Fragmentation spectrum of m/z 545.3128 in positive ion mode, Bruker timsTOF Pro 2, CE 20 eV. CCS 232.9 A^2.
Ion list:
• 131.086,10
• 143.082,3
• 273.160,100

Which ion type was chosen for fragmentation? [2M+H]+
Which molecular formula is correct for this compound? C16H20N2O2
Precursor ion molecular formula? C32H41N4O4+
Major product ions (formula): 273.160 C16H21N2O2+, 143.082 C6H11N2O2+, 131.086 C10H11+
Report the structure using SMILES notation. CN1CC(C(=O)NCc2ccc3c(c2)CCC3)CC1=O
